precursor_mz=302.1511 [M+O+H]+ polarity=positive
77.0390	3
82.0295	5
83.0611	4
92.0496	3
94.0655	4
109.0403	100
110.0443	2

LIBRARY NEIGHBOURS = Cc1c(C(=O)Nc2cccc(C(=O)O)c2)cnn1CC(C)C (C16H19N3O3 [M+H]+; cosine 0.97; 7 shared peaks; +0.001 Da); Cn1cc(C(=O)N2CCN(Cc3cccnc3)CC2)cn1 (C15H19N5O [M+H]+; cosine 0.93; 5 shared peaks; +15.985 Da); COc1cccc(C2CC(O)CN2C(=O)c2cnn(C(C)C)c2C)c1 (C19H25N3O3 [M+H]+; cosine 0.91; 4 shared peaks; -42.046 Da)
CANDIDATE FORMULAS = C15H24ClNO2 (-2.3 ppm), C10H21F2N3O4 (-3.9 ppm), C16H19N3O2 (+4.1 ppm), C11H19F4N3O (+8.7 ppm); 22 CHNOPSFCl formulas within 10 ppm
FORMULA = C16H19N3O2
FRAGMENTS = 109.0403 C5H5N2O+, 83.0611 C4H7N2+, 77.0390 C6H5+
GROUPS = methoxy, benzene ring, pyrimidine
SMILES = COc1ccc2c(c1)CCN(c1cc(O)nc(C)n1)CC2
NAME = 6-(7-methoxy-2,3,4,5-tetrahydro-1H-3-benzazepin-3-yl)-2-methylpyrimidin-4-ol
INSTRUMENT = Bruker timsTOF Pro 2
COLLISION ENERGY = 60 eV
